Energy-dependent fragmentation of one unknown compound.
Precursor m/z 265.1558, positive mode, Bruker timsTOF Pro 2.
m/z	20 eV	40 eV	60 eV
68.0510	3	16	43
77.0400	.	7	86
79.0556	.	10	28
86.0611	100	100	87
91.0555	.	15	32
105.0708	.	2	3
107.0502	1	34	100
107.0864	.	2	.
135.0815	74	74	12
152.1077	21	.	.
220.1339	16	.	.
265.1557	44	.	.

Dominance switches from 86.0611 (C4H8NO+) to 107.0502 (C7H7O+) across the collision energy range.
{"adduct": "[M+H]+", "formula": "C14H20N2O3", "smiles": "CCOc1cccc(CNC(=O)C2CC(O)CN2)c1"}
